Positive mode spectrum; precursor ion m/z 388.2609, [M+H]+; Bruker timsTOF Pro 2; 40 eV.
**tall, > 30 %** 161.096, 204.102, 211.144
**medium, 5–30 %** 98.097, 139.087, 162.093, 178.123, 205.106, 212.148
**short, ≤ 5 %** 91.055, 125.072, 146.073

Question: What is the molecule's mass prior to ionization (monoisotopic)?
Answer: 387.2522
Question: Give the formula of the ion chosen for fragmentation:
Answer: C22H34N3O3+
Question: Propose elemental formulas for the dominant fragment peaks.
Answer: 211.144 C11H19N2O2+, 204.102 C12H14NO2+, 178.123 C11H16NO+, 162.093 C10H12NO+, 161.096 C11H13O+, 139.087 C7H11N2O+, 98.097 C6H12N+
Question: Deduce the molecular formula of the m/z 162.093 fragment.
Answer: C10H12NO+
Question: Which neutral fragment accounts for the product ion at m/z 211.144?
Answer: C11H15NO
Question: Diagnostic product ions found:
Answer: 91.055 = benzyl/tropylium
Question: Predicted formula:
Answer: C22H33N3O3
Question: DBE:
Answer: 8
Question: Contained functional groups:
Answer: methoxy, tertiary amine, urea, benzene ring, piperidine
Question: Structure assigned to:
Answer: 6-methoxy-N-{1-[(oxolan-3-yl)methyl]piperidin-4-yl}-2,3,4,5-tetrahydro-1H-3-benzazepine-3-carboxamide
Question: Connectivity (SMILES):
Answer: COc1cccc2c1CCN(C(=O)NC1CCN(CC3CCOC3)CC1)CC2
